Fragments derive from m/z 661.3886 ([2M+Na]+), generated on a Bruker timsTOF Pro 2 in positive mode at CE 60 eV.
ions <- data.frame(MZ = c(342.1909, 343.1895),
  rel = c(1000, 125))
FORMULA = C16H25N5O2
FRAGMENTS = 342.1909 C16H25N5NaO2+
RDBE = 7
